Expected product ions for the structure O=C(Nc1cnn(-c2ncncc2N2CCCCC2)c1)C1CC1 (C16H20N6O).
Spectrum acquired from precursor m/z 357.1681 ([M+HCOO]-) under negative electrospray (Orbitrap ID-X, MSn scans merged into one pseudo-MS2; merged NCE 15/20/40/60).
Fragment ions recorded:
Large, over 30%: 311.1628. Medium, 5 to 30%: 44.9977, 257.1407, 284.1515. Small, up to 5%: 109.0408, 131.0363, 199.0619, 216.1253.
